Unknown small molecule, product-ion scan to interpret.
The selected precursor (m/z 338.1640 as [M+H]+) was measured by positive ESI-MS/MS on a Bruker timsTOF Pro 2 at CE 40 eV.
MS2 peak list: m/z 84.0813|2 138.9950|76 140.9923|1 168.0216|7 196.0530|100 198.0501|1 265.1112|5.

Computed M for [M+H]+: 338.1640 - 1.0073 = 337.1567
Mass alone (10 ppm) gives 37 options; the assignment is C17H24ClN3O2, error +3.0 ppm, RDBE 7.
Key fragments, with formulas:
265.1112 C14H18ClN2O+, loss of C3H7NO
196.0530 C10H11ClNO+, loss of C7H14N2O
168.0216 C8H7ClNO+, loss of C9H18N2O
138.9950 C7H4ClO+, loss of C10H21N3O
Verdict: CN(C)C(=O)C1CCCN1CCCNC(=O)c1ccccc1Cl (formula C17H24ClN3O2).
